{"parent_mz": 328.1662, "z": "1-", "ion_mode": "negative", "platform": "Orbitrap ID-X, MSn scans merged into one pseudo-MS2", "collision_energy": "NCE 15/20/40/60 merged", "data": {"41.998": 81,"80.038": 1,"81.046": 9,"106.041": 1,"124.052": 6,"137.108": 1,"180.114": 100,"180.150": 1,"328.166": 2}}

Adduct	[M-H]-
Formula	C18H23N3O3
Smiles	C(CNC(=O)c1cnn(C(C)(C)C)c1C)(C(=O)O)c1ccccc1
